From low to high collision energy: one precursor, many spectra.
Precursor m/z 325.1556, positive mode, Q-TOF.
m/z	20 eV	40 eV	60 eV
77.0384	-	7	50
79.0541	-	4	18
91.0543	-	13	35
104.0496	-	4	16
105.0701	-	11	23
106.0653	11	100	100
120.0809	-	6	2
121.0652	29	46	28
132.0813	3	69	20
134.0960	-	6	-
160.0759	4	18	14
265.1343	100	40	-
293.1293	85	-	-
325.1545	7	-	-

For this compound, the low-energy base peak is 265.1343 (C17H17N2O+) and the high-energy base peak is 106.0653 (C7H8N+).
Adduct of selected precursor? [M+H]+. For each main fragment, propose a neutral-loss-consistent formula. 293.1293 C18H17N2O2+, 265.1343 C17H17N2O+, 160.0759 C10H10NO+, 132.0813 C9H10N+, 121.0652 C8H9O+, 106.0653 C7H8N+, 105.0701 C8H9+, 104.0496 C7H6N+. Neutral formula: C19H20N2O3. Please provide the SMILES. COC(C(=O)NC1CCN(c2ccccc2)C1=O)c1ccccc1.
